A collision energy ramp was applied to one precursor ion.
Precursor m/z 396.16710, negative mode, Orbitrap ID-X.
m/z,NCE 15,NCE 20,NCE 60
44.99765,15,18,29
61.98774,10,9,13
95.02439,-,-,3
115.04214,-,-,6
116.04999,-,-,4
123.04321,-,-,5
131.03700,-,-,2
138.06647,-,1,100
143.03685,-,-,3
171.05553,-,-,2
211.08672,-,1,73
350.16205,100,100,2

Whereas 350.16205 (C19H20N5O2-) is the most intense fragment under gentle conditions, 138.06647 (C6H8N3O-) prevails under harsh ones.
{"adduct": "[M+HCOO]-", "fragments": "350.16205 C19H20N5O2-, 211.08672 C13H11N2O-, 138.06647 C6H8N3O-", "formula": "C19H21N5O2", "smiles": "CN(C)c1cncc(OC2CCN(C(=O)c3ccc4[nH]ccc4c3)C2)n1"}
